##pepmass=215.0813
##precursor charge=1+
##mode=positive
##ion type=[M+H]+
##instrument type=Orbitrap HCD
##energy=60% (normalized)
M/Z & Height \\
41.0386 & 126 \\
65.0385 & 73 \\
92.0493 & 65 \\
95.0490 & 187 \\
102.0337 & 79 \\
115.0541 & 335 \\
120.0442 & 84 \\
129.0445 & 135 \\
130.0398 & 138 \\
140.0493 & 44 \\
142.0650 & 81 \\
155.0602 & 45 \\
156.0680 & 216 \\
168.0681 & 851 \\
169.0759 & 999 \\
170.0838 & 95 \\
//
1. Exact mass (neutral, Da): 214.0742
2. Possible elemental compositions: C12H10N2O2 (-1.0 ppm), C9H14ClF3 (+1.9 ppm), C7H11ClN6 (+3.0 ppm)
3. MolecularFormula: C12H10N2O2
4. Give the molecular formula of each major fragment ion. 169.0759 C11H9N2+, 168.0681 C11H8N2+, 156.0680 C10H8N2+, 129.0445 C8H5N2+, 41.0386 C3H5+
5. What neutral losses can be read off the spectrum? CH2O2 (formic acid (or H2O + CO)) to 169.0759
6. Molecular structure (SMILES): O=C(O)c1nc2ccccc2nc1C1CC1
